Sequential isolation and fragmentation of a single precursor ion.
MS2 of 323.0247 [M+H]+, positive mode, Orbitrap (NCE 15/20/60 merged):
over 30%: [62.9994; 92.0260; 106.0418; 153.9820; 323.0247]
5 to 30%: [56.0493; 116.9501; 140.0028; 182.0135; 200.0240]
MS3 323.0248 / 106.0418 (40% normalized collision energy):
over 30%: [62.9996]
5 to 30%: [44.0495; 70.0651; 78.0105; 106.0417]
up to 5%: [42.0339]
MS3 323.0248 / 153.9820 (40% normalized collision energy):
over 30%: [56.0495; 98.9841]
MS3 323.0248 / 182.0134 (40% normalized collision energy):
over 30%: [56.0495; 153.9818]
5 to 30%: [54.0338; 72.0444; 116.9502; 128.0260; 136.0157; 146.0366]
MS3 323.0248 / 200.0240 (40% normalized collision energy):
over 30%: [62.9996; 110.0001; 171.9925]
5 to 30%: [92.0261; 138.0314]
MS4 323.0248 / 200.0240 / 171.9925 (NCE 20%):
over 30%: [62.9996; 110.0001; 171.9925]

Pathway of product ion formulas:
C9H19Cl3N2O2P+, minus C5H10Cl2NO2P gives C4H9ClN+
C9H19Cl3N2O2P+, minus C6H13Cl2N gives C3H6ClNO2P+
Question: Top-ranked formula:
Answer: C9H18Cl3N2O2P
Question: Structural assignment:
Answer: O=P1(N(CCCl)CCCl)OCCCN1CCCl
Question: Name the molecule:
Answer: Trofosfamide
